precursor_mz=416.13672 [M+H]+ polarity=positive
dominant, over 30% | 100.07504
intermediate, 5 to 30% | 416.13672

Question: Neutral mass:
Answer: 415.1299
Question: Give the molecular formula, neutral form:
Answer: C21H22ClN3O4
Question: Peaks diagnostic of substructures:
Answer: 100.07504 = methylene-morpholinium
Question: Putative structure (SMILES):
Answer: N(C(=O)C(C)Oc1ccccc1Cl)c1ccc2onc(CN3CCOCC3)c2c1
Question: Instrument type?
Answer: Orbitrap ID-X
Question: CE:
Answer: NCE 30
